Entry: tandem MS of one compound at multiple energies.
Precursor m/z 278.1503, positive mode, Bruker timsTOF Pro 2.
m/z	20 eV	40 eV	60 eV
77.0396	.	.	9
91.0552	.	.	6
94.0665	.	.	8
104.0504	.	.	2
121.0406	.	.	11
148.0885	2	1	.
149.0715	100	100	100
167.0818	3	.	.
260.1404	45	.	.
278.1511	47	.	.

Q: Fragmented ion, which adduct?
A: [M+H]+
Q: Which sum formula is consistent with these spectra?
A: C14H19N3O3
Q: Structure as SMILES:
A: O=C(NC1CCC(C(=O)O)C1)c1n[nH]c2c1CCCC2
